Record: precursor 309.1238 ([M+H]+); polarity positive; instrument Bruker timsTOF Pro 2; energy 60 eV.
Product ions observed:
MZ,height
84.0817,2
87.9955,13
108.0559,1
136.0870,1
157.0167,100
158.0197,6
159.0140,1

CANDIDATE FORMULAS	C8H14F2N8O3 (+2.7 ppm), C6H16F4N8S (+3.4 ppm), C14H20F3O2P (+4.0 ppm), C13H17ClN6O (+4.2 ppm), C13H22F2N2S2 (-8.8 ppm); 44 CHNOPSFCl formulas within 10 ppm
FORMULA	C13H17ClN6O
RDBE	8
SMILES	n1(C)nc(C(=O)N2CCCCC2c2nc[nH]n2)c(Cl)c1C
